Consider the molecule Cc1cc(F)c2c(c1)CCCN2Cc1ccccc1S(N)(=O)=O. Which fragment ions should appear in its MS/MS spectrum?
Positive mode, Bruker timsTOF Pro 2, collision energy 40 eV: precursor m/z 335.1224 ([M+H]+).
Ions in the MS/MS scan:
165.095 : 1.00, 164.087 : 0.36, 150.072 : 0.05, 226.103 : 0.02, 149.064 : 0.02
CCS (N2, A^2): 168.8
